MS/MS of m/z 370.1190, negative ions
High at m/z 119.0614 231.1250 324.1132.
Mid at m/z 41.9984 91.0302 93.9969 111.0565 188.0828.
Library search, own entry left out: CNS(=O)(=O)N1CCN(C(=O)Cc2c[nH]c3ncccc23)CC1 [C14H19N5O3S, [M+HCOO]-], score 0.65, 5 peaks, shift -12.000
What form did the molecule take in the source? [M+HCOO]-
Which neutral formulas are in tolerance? C13H19N5O3S (-0.2 ppm), C16H15F4N3 (+1.8 ppm), C10H20FN5O4S (-3.7 ppm); 20 CHNOPSFCl formulas within 5 ppm
Formula: C13H19N5O3S
Which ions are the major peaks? 324.1132 C13H18N5O3S-; 231.1250 C12H15N4O-; 188.0828 C10H10N3O-; 119.0614 C7H7N2-; 111.0565 C5H7N2O-; 93.9969 CH4NO2S-; 91.0302 C5H3N2-; 41.9984 CNO-
Any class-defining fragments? 41.9984 = cyanate
Proposed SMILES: CNS(=O)(=O)N1CCN(C(=O)c2ccnc(C3CC3)n2)CC1
MS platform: Orbitrap ID-X, MSn scans merged into one pseudo-MS2
CE: merged NCE 15/20/40/60
